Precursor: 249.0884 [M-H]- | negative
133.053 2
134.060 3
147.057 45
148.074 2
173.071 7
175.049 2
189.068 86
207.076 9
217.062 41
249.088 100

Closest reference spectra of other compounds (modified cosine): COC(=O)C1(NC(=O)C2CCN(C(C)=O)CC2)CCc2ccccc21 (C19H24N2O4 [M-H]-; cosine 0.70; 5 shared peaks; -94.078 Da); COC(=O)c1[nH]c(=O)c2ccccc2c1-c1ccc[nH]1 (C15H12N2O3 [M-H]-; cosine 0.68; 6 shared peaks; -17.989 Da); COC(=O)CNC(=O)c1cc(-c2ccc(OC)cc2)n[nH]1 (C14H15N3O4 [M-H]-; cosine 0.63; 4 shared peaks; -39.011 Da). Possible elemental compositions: C12H14N2O4 (+1.3 ppm), C10H16F2N2OS (+2.1 ppm), C10H19O5P (-5.3 ppm), C10H19FN2S2 (-6.8 ppm), C12H14F4O (-9.6 ppm); 16 CHNOPSFCl formulas within 10 ppm. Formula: C12H14N2O4. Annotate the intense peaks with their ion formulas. 217.062 C11H9N2O3-, 189.068 C10H9N2O2-, 147.057 C8H7N2O-. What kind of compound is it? Organic acids and derivatives / Carboxylic acids and derivatives. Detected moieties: ester; amide; methoxy; benzene ring. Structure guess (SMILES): COC(=O)CNC(=O)c1ccc(NC(C)=O)cc1. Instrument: Bruker timsTOF Pro 2. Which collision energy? 20 eV. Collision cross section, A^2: 163.3.
